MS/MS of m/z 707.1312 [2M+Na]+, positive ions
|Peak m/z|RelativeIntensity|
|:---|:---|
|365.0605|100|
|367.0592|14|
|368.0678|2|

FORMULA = C14H18N2O4S2
INSTRUMENT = Bruker timsTOF Pro 2
COLLISION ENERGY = 20 eV
CCS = 247.0
